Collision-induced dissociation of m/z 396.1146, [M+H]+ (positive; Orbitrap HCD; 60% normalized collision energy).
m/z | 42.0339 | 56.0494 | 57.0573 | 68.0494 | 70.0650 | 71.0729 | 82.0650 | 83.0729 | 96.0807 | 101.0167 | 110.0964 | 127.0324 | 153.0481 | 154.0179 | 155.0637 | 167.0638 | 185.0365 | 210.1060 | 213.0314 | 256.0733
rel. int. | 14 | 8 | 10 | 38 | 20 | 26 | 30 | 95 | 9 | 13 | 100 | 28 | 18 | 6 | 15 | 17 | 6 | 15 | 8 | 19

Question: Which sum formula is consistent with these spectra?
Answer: C18H22ClN3O3S
Question: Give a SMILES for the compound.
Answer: C1CCN(CCOc2ccc(C(=O)OC)cc2Cl)CC1c1nnc(C)s1
